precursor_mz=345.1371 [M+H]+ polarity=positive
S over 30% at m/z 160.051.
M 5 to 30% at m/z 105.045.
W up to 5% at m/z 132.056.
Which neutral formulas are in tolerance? C17H17FN4O3 (+3.9 ppm), C14H19ClF2N6 (-8.6 ppm), C17H20ClF3N2 (+9.0 ppm); 74 CHNOPSFCl formulas within 10 ppm
Elemental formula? C17H17FN4O3
Which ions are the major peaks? 132.056 C7H6N3+
Common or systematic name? N-[3-(3-fluorophenoxy)-2-hydroxypropyl]-2-methylpyrazolo[1,5-a]pyrimidine-3-carboxamide
Structure, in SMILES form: c1ccn2nc(C)c(C(=O)NCC(O)COc3cccc(F)c3)c2n1
Which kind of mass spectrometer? Bruker timsTOF Pro 2
Which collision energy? 40 eV
